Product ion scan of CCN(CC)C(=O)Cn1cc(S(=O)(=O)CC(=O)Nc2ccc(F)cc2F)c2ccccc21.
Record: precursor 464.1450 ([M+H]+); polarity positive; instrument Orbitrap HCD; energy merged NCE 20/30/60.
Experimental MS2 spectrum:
- 130.065 : 100 (C9H8N+)
- 146.060 : 89
- 230.141 : 47 (C14H18N2O+)
- 231.149 : 21 (C14H19N2O+)
- 243.149 : 18
- 311.106 : 88
- 335.105 : 14 (C16H19N2O4S+)
- 464.143 : 12 (C22H24F2N3O4S+)
